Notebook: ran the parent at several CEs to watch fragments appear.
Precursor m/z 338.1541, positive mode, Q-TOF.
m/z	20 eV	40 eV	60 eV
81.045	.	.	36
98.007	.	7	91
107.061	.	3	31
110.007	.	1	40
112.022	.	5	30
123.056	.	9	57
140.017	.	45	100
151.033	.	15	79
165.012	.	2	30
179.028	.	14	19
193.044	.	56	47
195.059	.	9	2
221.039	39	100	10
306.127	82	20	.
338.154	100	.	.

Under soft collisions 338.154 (C16H24N3O3S+) leads; under hard collisions 140.017 (C6H6NOS+) leads.
adduct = [M+H]+
fragments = 306.127 C15H20N3O2S+, 221.039 C10H9N2O2S+, 193.044 C9H9N2OS+, 179.028 C8H7N2OS+, 151.033 C7H7N2S+, 140.017 C6H6NOS+, 110.007 C5H4NS+, 98.007 C4H4NS+
formula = C16H23N3O3S
smiles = CCC(C)(CNC(=O)c1sc(-c2c(C)noc2C)nc1C)OC
